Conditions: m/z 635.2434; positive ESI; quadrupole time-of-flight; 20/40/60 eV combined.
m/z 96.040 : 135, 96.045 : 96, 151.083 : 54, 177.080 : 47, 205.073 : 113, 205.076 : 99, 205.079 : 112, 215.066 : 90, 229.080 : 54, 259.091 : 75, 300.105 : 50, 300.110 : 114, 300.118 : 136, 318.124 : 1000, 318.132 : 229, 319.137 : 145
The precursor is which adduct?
[2M+H]+
Predicted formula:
C16H16FN3O3
What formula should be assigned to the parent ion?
C32H33F2N6O6+
What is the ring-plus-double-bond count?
10
Suggested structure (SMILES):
C=CC(O)C(=O)N1CC(C)(c2nnc(-c3ccccc3F)o2)C1
